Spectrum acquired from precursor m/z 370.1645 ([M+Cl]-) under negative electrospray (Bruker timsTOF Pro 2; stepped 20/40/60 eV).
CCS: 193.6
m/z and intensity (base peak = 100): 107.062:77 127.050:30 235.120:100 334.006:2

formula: C16H25N5O3
smiles: Cc1cccc(NC(=O)CN(C)CC(=O)NC(=O)NC(C)(C)C)n1
